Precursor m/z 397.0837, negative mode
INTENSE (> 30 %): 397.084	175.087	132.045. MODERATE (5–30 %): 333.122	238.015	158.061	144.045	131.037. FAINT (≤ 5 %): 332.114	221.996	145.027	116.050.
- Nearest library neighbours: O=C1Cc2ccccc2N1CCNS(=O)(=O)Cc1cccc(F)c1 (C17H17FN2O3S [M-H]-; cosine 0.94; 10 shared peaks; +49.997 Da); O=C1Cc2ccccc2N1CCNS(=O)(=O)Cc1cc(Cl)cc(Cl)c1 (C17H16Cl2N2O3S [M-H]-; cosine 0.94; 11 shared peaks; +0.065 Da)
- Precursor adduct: [M-H]-
- What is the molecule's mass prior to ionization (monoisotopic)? 398.0912
- Give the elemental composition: C18H17F3N2O3S
- SMILES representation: O=C1Cc2ccccc2N1CCNS(=O)(=O)Cc1cccc(C(F)(F)F)c1
- Instrument: Bruker timsTOF Pro 2
- Which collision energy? stepped 20/40/60 eV
- CCS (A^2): 178.3
